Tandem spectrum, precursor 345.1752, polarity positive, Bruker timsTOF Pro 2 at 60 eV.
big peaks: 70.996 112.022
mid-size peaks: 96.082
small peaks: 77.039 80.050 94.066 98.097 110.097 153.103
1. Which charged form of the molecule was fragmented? [M+H]+
2. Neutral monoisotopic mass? 344.1671
3. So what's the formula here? C18H24N4OS
4. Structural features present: tertiary amine, urea, benzene ring, piperidine, thiazole
5. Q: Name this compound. 3-({1-[(2-methyl-1,3-thiazol-4-yl)methyl]piperidin-4-yl}methyl)-1-phenylurea
6. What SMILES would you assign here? Cc1nc(CN2CCC(CNC(=O)Nc3ccccc3)CC2)cs1
